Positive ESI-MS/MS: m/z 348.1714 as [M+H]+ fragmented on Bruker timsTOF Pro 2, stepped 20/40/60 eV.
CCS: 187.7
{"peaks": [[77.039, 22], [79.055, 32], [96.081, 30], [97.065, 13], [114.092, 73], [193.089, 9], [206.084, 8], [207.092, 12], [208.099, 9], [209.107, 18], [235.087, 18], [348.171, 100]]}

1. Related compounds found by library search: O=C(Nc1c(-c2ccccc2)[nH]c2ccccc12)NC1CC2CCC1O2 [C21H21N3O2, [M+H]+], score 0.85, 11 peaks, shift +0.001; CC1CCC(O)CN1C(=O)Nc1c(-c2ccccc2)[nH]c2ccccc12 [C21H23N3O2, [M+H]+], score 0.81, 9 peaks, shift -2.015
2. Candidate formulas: C21H21N3O2 (+2.2 ppm), C15H26ClN3O4 (+8.5 ppm), C14H26N3O5P (+9.0 ppm), C17H17N9 (+9.9 ppm); 52 CHNOPSFCl formulas within 10 ppm
3. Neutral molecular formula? C21H21N3O2
4. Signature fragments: 77.039 = phenyl
5. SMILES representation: O=C(Nc1c(-c2ccccc2)[nH]c2ccccc12)N1CC2C(CO)C2C1
